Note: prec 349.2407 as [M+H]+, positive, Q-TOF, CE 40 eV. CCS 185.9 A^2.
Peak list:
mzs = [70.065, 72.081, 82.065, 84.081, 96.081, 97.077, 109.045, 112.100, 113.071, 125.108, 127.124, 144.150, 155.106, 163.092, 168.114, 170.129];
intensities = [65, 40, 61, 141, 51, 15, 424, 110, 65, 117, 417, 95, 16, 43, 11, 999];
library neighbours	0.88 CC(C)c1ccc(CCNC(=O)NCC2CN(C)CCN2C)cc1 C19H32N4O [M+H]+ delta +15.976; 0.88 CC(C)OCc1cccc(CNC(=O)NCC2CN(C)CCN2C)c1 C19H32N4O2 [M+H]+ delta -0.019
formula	C19H29FN4O
diagnostic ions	109.045 = fluorobenzyl
rdbe	7
smiles	c1(C(NC(=O)NCC2CN(C)CCN2C)C2CCC2)ccc(F)cc1
